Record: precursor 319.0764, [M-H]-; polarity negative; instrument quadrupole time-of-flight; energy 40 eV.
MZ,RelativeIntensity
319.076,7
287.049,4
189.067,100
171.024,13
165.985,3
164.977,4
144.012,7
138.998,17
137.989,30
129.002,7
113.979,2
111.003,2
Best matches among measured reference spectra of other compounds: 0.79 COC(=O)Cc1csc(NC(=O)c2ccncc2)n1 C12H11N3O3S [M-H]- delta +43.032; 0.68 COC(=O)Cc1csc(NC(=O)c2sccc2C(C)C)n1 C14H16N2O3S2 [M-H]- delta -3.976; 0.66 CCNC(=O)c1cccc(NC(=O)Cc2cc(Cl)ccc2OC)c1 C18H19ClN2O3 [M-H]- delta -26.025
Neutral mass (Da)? 320.0831
Formula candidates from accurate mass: C15H16N2O4S (+1.9 ppm), C17H18Cl2N2 (-3.2 ppm), C13H19ClFN2O2P (-6.2 ppm), C8H19ClFN4O4P (+6.3 ppm), C9H16ClF3N4O3 (-8.2 ppm); 78 CHNOPSFCl formulas within 10 ppm
Molecular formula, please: C15H16N2O4S
Substructure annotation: ester, amide, methoxy, benzene ring, thiazole
Output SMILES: COC(=O)Cc1csc(NC(=O)C(OC)c2ccccc2)n1
